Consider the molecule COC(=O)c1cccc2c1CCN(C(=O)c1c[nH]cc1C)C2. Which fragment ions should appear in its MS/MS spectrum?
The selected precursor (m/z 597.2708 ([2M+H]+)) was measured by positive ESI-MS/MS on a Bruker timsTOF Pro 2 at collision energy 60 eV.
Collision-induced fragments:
peak 91.0543 20; peak 108.0450 56; peak 115.0548 14; peak 116.0622 5; peak 131.0859 100; peak 142.0658 9; peak 143.0495 38; peak 175.0755 56; peak 176.0710 18; peak 186.0558 27; peak 192.1026 16; peak 218.0814 80; peak 267.1125 21; peak 299.1401 30
